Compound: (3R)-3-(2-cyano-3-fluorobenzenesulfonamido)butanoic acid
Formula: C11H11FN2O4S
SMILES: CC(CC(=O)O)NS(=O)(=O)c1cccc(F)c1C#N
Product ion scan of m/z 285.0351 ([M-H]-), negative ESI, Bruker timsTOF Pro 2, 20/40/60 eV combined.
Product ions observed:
intense	198.9982; 135.0366
moderate	115.0304; 77.9663; 285.0359
faint	120.0255; 88.0196
